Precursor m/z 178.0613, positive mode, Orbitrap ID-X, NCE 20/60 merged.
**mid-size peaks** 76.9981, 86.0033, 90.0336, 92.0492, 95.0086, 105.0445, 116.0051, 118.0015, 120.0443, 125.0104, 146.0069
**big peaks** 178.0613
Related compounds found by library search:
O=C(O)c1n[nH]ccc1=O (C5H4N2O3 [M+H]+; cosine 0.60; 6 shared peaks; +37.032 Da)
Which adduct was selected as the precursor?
[M+H]+
Molecular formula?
C8H7N3O2
Annotated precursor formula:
C8H8N3O2+
List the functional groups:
aniline nitrogen, benzene ring
Compound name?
Luminol
Structure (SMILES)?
c1ccc(N)c2c(=O)[nH][nH]c(=O)c12
